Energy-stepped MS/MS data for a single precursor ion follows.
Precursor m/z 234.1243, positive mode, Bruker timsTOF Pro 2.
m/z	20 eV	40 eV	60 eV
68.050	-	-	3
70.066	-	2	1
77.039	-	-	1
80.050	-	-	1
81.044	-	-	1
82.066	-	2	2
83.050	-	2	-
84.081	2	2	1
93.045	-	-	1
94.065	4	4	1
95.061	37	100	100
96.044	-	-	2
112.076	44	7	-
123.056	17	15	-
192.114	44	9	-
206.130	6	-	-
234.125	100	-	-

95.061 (C5H7N2+) becomes the base peak at high energy, while 234.125 (C12H16N3O2+) holds that role at low energy.
How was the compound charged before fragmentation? [M+H-CH3OH]+. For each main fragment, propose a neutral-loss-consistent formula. 192.114 C10H14N3O+; 123.056 C6H7N2O+; 112.076 C6H10NO+; 95.061 C5H7N2+. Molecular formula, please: C13H19N3O3. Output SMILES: COC(C(=O)N1CCC2CC2(O)C1)c1cnn(C)c1.
